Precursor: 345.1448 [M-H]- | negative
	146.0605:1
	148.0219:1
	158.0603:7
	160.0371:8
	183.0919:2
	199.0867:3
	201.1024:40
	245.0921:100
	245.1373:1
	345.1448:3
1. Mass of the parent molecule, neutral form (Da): 346.1529
2. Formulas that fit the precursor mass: C12H23N6O4P (+0.7 ppm), C18H22N2O5 (-2.3 ppm), C24H20F2 (-3.6 ppm), C18H28ClFOS (-3.7 ppm), C12H27ClN2O7 (+4.0 ppm); 32 CHNOPSFCl formulas within 5 ppm
3. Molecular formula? C18H22N2O5
4. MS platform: Orbitrap ID-X
5. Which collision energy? NCE 45
